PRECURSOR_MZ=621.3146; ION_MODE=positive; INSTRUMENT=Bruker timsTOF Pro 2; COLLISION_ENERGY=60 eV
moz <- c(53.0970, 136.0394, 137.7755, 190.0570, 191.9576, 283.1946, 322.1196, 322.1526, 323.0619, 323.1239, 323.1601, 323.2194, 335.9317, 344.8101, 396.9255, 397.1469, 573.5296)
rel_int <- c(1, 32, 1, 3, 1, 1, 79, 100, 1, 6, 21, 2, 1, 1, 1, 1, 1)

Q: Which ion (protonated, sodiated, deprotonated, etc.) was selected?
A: [2M+Na]+
Q: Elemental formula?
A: C17H21N3O2
Q: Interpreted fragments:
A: 322.1526 C17H21N3NaO2+, 136.0394 C7H6NO2+
Q: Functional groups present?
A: lactam, tertiary amine, benzene ring, piperazine
Q: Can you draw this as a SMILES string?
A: O=C1NCC2CN(Cc3cccc(C4CC4)c3)CCN2C1=O
